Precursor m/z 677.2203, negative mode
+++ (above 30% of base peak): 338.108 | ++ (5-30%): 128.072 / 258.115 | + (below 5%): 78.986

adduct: [2M-H]-
formula: C16H21NO5S
precursor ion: C32H41N2O10S2-
fragments: 338.108 C16H20NO5S-, 128.072 C6H10NO2-
rdbe: 7
groups: carboxylic acid, amide, sulfone, benzene ring, piperidine
name: 1-(2-methanesulfonyl-3-phenylpropanoyl)piperidine-4-carboxylic acid
smiles: CS(=O)(=O)C(Cc1ccccc1)C(=O)N1CCC(C(=O)O)CC1
instrument: Bruker timsTOF Pro 2
collision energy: 40 eV
ccs: 254.8
